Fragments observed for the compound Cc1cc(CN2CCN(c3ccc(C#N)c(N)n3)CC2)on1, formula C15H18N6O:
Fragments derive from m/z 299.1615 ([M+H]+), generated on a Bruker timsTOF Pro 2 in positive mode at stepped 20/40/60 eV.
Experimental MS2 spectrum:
BIG PEAKS, above 30% of base peak: 118.0405; 161.0827; 187.0981; 216.1249; 299.1622
MID-SIZE PEAKS, 5-30%: 96.0446; 135.0669; 139.0871
CCS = 170.5
